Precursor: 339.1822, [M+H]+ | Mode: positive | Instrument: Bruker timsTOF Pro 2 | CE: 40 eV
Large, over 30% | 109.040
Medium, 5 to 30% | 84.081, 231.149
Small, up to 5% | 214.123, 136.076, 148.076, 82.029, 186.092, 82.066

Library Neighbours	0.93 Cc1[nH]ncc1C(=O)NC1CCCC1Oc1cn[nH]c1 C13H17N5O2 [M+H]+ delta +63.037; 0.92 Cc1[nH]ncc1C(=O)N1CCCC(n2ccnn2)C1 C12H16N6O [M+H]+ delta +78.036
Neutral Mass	338.1743
Candidate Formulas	C19H22N4O2 (+1.9 ppm), C11H27ClN8S (-5.5 ppm), C16H28F2O3S (+6.5 ppm), C15H28ClFN2O3 (-6.9 ppm), C16H23F5N2 (-9.5 ppm); 39 CHNOPSFCl formulas within 10 ppm
Formula	C19H22N4O2
Precursor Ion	C19H23N4O2+
Diagnostic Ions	84.081 = tetrahydropyridinium (piperidine type)
Smiles	COc1ccc2[nH]cc(C3CCN(C(=O)c4cn[nH]c4C)CC3)c2c1
